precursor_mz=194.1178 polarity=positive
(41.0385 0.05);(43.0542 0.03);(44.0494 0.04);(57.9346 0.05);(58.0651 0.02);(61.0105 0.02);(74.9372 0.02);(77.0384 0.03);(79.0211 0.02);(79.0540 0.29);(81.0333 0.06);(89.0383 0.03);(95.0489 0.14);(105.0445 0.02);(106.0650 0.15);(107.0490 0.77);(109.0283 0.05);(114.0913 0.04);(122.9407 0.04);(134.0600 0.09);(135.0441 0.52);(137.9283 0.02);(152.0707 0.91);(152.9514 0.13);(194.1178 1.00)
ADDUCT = [M+H-H2O]+
NEUTRAL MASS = 211.1208
FORMULA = C11H17NO3
NEUTRAL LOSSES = C3H6 (propene) to 152.0707
SMILES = CC(C)NCC(O)c1ccc(O)c(O)c1
NAME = Isoproterenol
INSTRUMENT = Orbitrap ID-X
COLLISION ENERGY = merged NCE 20/30/60
